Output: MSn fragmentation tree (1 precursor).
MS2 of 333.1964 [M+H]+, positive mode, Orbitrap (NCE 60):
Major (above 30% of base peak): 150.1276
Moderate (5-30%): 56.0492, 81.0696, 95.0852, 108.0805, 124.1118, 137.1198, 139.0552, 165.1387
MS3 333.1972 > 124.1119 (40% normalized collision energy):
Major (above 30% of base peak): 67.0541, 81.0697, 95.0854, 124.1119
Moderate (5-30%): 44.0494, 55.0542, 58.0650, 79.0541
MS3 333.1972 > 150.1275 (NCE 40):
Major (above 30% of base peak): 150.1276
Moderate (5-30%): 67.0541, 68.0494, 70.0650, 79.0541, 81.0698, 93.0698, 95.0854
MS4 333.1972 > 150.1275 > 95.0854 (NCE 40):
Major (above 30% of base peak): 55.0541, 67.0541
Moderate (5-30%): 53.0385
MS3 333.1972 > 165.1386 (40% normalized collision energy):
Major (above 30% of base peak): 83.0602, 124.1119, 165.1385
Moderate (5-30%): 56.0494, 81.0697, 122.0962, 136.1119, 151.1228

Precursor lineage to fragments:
C19H26FN2O2+ -(C11H12FNO2)-> C8H14N+
C19H26FN2O2+ -(C9H10FNO2)-> C10H16N+ -(C3H5N)-> C7H11+
C19H26FN2O2+ -(C9H9FO2)-> C10H17N2+
Formula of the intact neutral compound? C19H25FN2O2. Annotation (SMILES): CC(Oc1ccccc1F)C(=O)N1CC(N2CC3CCCC3C2)C1.
